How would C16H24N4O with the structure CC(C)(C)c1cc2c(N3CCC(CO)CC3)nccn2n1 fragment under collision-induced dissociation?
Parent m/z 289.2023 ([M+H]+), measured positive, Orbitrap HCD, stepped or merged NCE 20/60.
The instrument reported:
57.0697 9
79.0540 5
81.0697 5
120.0554 4
147.0663 4
188.1055 3
191.1290 6
203.1290 24
217.1449 3
273.1712 7
287.1868 2
289.2025 100
